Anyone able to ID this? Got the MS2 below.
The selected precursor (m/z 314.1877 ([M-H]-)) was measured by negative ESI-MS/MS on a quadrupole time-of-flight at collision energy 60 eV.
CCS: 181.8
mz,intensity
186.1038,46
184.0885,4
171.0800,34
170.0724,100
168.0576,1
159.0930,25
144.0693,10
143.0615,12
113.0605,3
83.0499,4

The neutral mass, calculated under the [M-H]- assumption, is 314.1877 + 1.0073 = 315.1950 Da.
Accurate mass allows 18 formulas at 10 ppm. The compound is C18H25N3O2 (+0.9 ppm, 8 rings plus double bonds).
Peak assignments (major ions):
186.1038 C11H12N3-, loss of C7H12O2
184.0885 C11H10N3-, loss of C7H14O2
170.0724 C10H8N3-, loss of C8H16O2
159.0930 C10H11N2-, loss of C8H13NO2
143.0615 C9H7N2-, loss of C9H17NO2
83.0499 C5H7O-, loss of C13H17N3O
Pieces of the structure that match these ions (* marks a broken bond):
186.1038 *Nc1ncnc2ccc(C(C)C)cc12
184.0885 *Nc1ncnc2ccc(C(C)C)cc12
83.0499 *C1(*)CCOCC1
Everything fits CC(C)c1ccc2ncnc(NCC3(CO)CCOCC3)c2c1, a C18H25N3O2 molecule.
Closely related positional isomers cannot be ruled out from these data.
